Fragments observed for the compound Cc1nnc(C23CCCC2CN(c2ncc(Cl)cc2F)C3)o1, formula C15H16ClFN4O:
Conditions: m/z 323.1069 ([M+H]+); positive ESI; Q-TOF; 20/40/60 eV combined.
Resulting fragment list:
77.039 3
79.055 6
81.070 12 C6H9+
91.055 2 C7H7+
109.066 11
111.056 6 C5H7N2O+
129.986 4 C5H2ClFN+
147.013 2 C5H5ClFN2+
159.012 15 C6H5ClFN2+
165.103 31 C9H13N2O+
173.028 6 C7H7ClFN2+
237.059 3 C12H11ClFN2+
239.075 3 C12H13ClFN2+
264.070 4
323.108 100 C15H17ClFN4O+
Collision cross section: 168.7
